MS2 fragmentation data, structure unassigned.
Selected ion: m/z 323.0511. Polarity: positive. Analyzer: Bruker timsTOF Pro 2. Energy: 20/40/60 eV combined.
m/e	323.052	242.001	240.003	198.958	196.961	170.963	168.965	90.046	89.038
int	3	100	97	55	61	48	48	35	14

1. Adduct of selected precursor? [M+H]+
2. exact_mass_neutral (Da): 322.0429
3. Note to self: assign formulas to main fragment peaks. 240.003 C10H11BrNO+, 196.961 C8H6BrO+, 168.965 C7H6Br+, 90.046 C7H6+, 89.038 C7H5+
4. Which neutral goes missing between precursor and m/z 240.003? C3H5N3
5. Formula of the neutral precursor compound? C13H15BrN4O
6. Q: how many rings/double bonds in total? 8
7. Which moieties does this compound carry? amide, benzene ring, aryl bromide
8. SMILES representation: Cc1cc(Br)cc(C(=O)NCCn2cnnc2C)c1
